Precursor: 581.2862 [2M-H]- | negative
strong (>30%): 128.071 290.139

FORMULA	C16H21NO4
FRAGMENTS	290.139 C16H20NO4-, 128.071 C6H10NO2-
SMILES	CCOc1ccc(CC(=O)N2CCC(C)(C(=O)O)C2)cc1
INSTRUMENT	Bruker timsTOF Pro 2
COLLISION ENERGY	40 eV
CCS	231.7
